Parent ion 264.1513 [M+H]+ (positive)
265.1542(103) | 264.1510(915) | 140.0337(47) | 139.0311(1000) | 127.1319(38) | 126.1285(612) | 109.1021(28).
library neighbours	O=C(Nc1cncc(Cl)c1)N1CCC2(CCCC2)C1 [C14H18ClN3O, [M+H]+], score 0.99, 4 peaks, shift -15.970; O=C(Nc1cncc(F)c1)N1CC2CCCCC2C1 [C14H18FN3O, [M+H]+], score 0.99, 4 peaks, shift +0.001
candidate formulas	C16H22ClN (-0.2 ppm), C14H18FN3O (+2.4 ppm), C14H21N3S (-6.1 ppm), C9H18F5N3 (+7.4 ppm), C9H21N5O2S (+9.2 ppm); 10 CHNOPSFCl formulas within 10 ppm
formula	C14H18FN3O
fragments	139.0311 C6H4FN2O+, 126.1285 C8H16N+
rdbe	7
groups	urea, pyridine, aryl fluoride
name	N-(5-fluoropyridin-3-yl)-2-azaspiro[3.5]nonane-2-carboxamide
smiles	O=C(Nc1cncc(F)c1)N1CC2(CCCCC2)C1
instrument	Bruker timsTOF Pro 2
collision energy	20 eV
ccs	168.9
